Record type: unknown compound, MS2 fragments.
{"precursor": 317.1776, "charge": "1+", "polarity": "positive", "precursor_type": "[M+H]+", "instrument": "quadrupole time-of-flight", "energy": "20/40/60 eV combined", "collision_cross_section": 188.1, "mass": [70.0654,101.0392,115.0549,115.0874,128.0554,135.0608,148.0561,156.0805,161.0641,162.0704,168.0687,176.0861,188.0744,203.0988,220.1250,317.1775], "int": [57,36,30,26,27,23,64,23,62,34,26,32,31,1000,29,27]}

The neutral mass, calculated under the [M+H]+ assumption, is 317.1776 - 1.0073 = 316.1703 Da.
Q: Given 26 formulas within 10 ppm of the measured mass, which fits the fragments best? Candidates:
C17H21FN4O +1.2 ppm, 98%
C9H25FN6O3S +3.3 ppm, 86%
C20H20N4 +4.8 ppm, 13%
C10H18F2N10 +6.1 ppm, 98%
C12H24N6O2S +6.9 ppm, 91%
Explained-intensity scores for C17H21FN4O and C10H18F2N10 are indistinguishable; the molecular formula is C17H21FN4O (+1.2 ppm, RDBE 9).
Annotated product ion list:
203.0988 C12H12FN2+, loss of C5H10N2O
188.0744 C11H9FN2+, loss of C6H13N2O
176.0861 C11H11FN+, loss of C6H11N3O
162.0704 C10H9FN+, loss of C7H13N3O
161.0641 C10H8FN+, loss of C7H14N3O
148.0561 C9H7FN+, loss of C8H15N3O
70.0654 C4H8N+, loss of C13H14FN3O; pyrrolinium (proline/pyrrolidine immonium)
What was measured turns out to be n1(-c2ccc(C(C)NC(=O)C3CCCN3)cc2F)cc(C)cn1, i.e. C17H21FN4O.
